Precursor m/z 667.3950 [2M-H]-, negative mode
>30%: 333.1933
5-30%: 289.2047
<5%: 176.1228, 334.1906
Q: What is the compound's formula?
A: C17H26N4O3
Q: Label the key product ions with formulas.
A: 333.1933 C17H25N4O3-; 289.2047 C16H25N4O-
Q: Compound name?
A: (2R)-4-methyl-2-{[2-(4-methylpiperazin-1-yl)pyridin-4-yl]formamido}pentanoic acid
Q: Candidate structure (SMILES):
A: CC(C)CC(NC(=O)c1ccnc(N2CCN(C)CC2)c1)C(=O)O
Q: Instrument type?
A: Bruker timsTOF Pro 2
Q: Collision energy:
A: 40 eV
Q: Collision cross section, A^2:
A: 260.1
